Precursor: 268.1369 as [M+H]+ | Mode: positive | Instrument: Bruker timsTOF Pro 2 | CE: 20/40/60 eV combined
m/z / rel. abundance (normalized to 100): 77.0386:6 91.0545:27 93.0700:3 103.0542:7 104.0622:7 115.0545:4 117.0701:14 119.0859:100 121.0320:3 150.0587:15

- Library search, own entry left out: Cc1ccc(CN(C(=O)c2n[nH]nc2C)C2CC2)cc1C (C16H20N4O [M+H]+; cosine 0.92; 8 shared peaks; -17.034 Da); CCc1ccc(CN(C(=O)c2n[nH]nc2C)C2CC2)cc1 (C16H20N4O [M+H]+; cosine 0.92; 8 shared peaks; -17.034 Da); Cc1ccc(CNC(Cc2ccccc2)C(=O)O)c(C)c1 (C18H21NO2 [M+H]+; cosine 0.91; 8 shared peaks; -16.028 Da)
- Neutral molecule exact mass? 267.1293
- Possible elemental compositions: C12H15F2N5 (+0.3 ppm), C14H21NO2S (+1.2 ppm), C7H21N7S2 (-1.4 ppm); 11 CHNOPSFCl formulas within 10 ppm
- Elemental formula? C14H21NO2S
- List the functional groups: sulfone; tertiary amine; benzene ring
- Identify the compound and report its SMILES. Cc1cccc(C(C)N2CCCS(=O)(=O)CC2)c1
